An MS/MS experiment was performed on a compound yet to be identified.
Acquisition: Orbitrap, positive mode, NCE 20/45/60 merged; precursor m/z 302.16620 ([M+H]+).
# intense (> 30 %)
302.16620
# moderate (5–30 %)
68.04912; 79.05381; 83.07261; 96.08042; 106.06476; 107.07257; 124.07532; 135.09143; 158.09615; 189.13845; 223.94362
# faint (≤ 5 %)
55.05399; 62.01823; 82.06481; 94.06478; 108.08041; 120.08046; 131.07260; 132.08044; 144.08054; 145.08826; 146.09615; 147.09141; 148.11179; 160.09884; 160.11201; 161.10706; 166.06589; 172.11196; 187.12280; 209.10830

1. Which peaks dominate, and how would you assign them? 189.13845 C12H17N2+; 135.09143 C8H11N2+; 107.07257 C7H9N+
2. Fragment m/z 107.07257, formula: C7H9N+
3. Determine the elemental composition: C17H20FN3O
4. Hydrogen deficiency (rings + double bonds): 9
5. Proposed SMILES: Cc1cccc(CN2CCC(COc3ccc(F)cn3)C2)n1
